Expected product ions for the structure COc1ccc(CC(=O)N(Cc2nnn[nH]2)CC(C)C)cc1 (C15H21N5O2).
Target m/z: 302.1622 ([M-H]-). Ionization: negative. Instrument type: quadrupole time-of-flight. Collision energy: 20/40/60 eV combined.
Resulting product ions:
high (>30%) | 154.1097 [C6H12N5-]; 302.1624 [C15H20N5O2-]
mid (5-30%) | 106.0427; 121.0658 [C8H9O-]; 220.1348 [C13H18NO2-]
low (<5%) | 126.1028
